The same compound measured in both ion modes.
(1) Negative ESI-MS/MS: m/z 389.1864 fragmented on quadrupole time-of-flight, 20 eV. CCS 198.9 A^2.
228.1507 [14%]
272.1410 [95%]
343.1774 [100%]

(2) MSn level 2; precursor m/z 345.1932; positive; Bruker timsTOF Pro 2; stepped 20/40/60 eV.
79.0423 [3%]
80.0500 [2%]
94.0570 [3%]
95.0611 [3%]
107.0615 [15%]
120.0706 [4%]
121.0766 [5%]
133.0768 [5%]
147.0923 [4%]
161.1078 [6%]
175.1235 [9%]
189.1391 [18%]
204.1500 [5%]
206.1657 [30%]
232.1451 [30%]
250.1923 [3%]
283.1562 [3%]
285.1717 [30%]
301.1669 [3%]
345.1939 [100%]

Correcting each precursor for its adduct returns 344.1882 from 389.1864 as [M+HCOO]-; 344.1859 from 345.1932 as [M+H]+.
Q: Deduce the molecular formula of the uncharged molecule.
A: C18H24N4O3
Q: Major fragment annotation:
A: from the [M+H]+ precursor, 285.1717 C16H21N4O+, 232.1451 C13H18N3O+, 206.1657 C12H20N3+, 189.1391 C12H17N2+, 107.0615 C6H7N2+
Q: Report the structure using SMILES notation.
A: COCc1nocc1C(=O)NCCC1CCN(c2ccncc2)CC1
